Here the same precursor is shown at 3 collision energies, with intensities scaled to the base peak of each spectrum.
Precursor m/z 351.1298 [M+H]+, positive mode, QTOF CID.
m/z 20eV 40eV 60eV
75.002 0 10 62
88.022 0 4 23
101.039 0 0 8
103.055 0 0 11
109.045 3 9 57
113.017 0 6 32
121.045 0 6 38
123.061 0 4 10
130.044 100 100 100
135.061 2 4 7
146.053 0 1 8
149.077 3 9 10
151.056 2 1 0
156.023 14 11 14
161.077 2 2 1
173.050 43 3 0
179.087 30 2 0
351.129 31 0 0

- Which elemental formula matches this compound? C16H19FN4O2S
- Predicted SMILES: CCc1nnc(NC(=O)NC2(c3ccc(F)cc3)CCOCC2)s1
- Common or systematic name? 3-(5-ethyl-1,3,4-thiadiazol-2-yl)-1-[4-(4-fluorophenyl)oxan-4-yl]urea
